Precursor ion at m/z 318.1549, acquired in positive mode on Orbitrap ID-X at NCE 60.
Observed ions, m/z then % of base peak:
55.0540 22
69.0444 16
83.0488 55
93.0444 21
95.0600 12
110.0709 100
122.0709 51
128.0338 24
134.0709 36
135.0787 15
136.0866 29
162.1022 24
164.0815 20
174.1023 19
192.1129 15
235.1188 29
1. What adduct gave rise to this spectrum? [M+H]+
2. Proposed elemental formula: C15H19N5O3
3. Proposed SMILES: Cc1nccc(NC2COCCC2NC(=O)c2cc(C)on2)n1
4. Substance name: 5-methyl-N-[(3S,4S)-3-[(2-methylpyrimidin-4-yl)amino]oxan-4-yl]-1,2-oxazole-3-carboxamide
